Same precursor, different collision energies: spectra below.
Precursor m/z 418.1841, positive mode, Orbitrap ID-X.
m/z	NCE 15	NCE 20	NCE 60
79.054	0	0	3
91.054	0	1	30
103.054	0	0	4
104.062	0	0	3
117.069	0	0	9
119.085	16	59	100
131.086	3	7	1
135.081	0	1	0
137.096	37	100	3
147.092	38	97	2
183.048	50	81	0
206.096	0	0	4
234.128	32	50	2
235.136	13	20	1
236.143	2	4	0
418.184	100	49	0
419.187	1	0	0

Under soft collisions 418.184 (C26H28NO2S+) leads; under hard collisions 119.085 (C9H11+) leads.
Adduct	[M+H-H2O]+
Formula	C26H29NO3S
Smiles	Cc1cc(C)c(S(=O)(=O)N2CCCC2C(O)(c2ccccc2)c2ccccc2)c(C)c1
